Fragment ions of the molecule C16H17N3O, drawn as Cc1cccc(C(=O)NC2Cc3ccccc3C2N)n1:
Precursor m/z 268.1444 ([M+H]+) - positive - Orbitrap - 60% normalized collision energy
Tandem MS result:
65.0384 | 18%; 92.0492 | 40% [C6H6N+]; 110.0598 | 100%; 115.0540 | 35% [C9H7+]
